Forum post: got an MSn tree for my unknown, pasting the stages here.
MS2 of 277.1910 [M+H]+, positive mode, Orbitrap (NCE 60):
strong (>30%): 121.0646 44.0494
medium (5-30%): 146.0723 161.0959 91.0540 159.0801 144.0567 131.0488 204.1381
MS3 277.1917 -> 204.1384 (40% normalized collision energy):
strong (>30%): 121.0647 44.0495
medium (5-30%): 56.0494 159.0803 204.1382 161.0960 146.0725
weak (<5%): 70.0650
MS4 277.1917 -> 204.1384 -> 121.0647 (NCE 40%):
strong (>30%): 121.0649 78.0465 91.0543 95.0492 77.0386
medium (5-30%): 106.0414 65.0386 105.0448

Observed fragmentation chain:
C16H25N2O2+ -(C3H7NO)-> C13H18NO+ -(C5H9N)-> C8H9O+
formula	C16H24N2O2
smiles	COc1ccc(C2C(CNC(C)=O)CCCN2C)cc1
